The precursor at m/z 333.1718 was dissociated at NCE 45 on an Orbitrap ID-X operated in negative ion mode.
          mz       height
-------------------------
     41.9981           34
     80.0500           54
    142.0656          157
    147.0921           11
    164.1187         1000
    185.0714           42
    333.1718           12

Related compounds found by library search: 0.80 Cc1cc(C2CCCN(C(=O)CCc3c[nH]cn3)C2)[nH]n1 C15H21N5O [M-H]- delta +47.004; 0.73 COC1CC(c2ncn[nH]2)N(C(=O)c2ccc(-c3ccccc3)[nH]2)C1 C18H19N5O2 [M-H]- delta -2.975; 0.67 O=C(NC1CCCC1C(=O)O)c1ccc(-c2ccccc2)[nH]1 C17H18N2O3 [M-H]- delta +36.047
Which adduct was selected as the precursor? [M-H]-
Neutral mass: 334.1794
Which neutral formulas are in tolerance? C20H22N4O (-0.9 ppm), C14H27ClF4N2 (-2.4 ppm), C13H19FN10 (+3.8 ppm), C9H24F2N6O5 (+4.3 ppm), C8H25F2N8O2P (-4.6 ppm); 16 CHNOPSFCl formulas within 5 ppm
Write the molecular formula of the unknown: C20H22N4O
Assigned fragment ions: 185.0714 C11H9N2O-; 164.1187 C9H14N3-; 142.0656 C10H8N-; 80.0500 C5H6N-; 41.9981 CNO-
Anything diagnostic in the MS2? 41.9981 = cyanate
Structure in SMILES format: O=C(c1ccc(-c2ccccc2)[nH]1)N1CCC(Cc2ncc[nH]2)CC1
